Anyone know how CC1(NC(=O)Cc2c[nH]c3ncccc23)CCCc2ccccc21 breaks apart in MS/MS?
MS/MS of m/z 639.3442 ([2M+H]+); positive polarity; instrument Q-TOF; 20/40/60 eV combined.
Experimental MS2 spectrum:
HIGH: 320.1761 [C20H22N3O+]
MID: 176.0825 [C9H10N3O+]
LOW: 131.0606 [C8H7N2+]
Ion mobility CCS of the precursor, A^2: 252.3
